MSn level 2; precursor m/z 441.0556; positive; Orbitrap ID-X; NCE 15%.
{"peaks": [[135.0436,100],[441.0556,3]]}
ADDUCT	[M+H]+
NEUTRAL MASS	440.0484
FORMULA	C20H17BrN4O3
PRECURSOR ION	C20H18BrN4O3+
SMILES	COc1ccc(C(=O)Nc2nccnc2C(=O)NCc2ccc(Br)cc2)cc1
NAME	N-[(4-BROMOPHENYL)METHYL]-3-(4-METHOXYBENZAMIDO)PYRAZINE-2-CARBOXAMIDE
